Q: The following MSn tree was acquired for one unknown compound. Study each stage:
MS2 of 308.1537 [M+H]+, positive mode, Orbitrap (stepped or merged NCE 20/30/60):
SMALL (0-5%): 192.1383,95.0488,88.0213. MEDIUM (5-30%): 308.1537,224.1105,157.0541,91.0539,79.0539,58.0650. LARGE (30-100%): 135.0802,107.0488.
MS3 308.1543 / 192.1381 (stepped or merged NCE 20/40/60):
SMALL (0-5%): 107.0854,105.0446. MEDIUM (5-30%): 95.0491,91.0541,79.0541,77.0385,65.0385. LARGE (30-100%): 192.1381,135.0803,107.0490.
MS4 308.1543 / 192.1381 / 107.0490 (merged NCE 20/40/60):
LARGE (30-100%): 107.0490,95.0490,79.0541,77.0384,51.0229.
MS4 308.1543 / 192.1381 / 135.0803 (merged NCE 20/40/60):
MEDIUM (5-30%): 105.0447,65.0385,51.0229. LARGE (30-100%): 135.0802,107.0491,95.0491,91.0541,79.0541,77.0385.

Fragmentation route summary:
C14H22N5OS+, minus C2H4N4S gives C12H18NO+, minus C5H11N gives C7H7O+
C14H22N5OS+, minus C2H4N4S gives C12H18NO+, minus C3H7N gives C9H11O+
{"formula": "C14H21N5OS", "smiles": "c1(OCC)cccc(CNCCCSc2nnnn2C)c1"}
